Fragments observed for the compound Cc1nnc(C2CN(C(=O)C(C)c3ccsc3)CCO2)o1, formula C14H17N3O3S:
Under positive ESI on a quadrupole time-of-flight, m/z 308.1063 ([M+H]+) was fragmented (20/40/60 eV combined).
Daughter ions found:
308.108 (216, C14H18N3O3S+), 290.096 (47, C14H16N3O2S+), 182.064 (23, C9H12NOS+), 170.093 (999, C7H12N3O2+), 141.067 (65, C6H9N2O2+), 139.022 (22, C7H7OS+), 128.083 (21, C5H10N3O+), 111.027 (847, C6H7S+), 86.061 (104, C4H8NO+), 85.040 (30, C3H5N2O+), 77.040 (59)
